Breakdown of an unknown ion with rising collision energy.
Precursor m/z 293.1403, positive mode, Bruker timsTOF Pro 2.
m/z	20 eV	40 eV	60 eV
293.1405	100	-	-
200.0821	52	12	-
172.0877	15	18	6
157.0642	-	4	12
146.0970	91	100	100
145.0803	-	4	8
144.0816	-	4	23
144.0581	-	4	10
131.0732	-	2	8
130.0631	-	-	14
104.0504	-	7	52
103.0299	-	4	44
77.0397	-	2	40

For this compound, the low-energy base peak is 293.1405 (C17H17N4O+) and the high-energy base peak is 146.0970 (C10H12N+).
Adduct: [M+H]+
Fragments: 200.0821 C11H10N3O+; 172.0877 C10H10N3+; 157.0642 C11H9O+; 146.0970 C10H12N+; 144.0816 C10H10N+; 104.0504 C7H6N+; 103.0299 C6H3N2+; 77.0397 C6H5+
Formula: C17H16N4O
Smiles: c1(N2CCCC(Nc3ncccc3C#N)C2=O)ccccc1
